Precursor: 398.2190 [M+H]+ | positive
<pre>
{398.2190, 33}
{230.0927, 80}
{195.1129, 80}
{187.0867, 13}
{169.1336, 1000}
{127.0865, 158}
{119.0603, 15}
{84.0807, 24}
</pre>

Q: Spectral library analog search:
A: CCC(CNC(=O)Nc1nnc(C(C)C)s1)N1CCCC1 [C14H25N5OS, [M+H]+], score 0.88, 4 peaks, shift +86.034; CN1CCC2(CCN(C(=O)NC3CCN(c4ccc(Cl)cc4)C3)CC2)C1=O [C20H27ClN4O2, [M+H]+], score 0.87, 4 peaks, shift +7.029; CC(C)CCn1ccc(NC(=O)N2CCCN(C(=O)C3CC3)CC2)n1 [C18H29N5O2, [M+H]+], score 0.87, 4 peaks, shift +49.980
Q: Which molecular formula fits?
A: C21H27N5O3
Q: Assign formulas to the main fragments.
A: 230.0927 C12H12N3O2+, 195.1129 C10H15N2O2+, 169.1336 C9H17N2O+, 127.0865 C6H11N2O+
Q: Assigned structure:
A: C1CC1C(=O)NC1CCN(C(=O)NCC(C)c2nc(-c3ccccc3)no2)CC1
Q: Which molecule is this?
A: 4-cyclopropaneamido-N-[2-(3-phenyl-1,2,4-oxadiazol-5-yl)propyl]piperidine-1-carboxamide
Q: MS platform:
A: Orbitrap ID-X
Q: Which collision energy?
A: 20% (normalized)
